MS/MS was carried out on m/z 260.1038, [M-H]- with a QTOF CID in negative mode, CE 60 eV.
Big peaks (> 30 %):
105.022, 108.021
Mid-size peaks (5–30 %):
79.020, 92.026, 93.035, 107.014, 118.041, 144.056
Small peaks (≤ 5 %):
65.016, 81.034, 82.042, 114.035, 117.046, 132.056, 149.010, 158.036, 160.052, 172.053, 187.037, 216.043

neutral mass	261.1113
precursor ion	C13H14N3O3-
fragments	108.021 C4H2N3O-, 93.035 C6H5O-, 92.026 C4H2N3-
formula	C13H15N3O3
rdbe	8
groups	amide; methoxy; benzene ring; pyrazole
smiles	CCOc1ccc(C(=O)Nc2cc[nH]n2)cc1OC
